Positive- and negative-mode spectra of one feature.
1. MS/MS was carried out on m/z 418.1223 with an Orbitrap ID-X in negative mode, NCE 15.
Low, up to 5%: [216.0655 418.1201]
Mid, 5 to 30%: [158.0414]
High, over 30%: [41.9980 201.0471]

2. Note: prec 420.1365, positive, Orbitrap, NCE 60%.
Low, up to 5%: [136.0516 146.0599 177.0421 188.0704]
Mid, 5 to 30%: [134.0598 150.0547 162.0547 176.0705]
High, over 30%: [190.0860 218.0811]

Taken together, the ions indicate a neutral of 419.1296 from 418.1223 as [M-H]-, 419.1292 from 420.1365 as [M+H]+.
{"formula": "C20H19F2N3O5", "fragments": "from the [M+H]+ precursor, 218.0811 C12H12NO3+, 190.0860 C11H12NO2+, 176.0705 C10H10NO2+, 162.0547 C9H8NO2+, 150.0547 C8H8NO2+", "smiles": "O=C(Nc1ccc(OC(F)F)cc1)NC1CC(=O)N(c2ccc3c(c2)OCCO3)C1"}
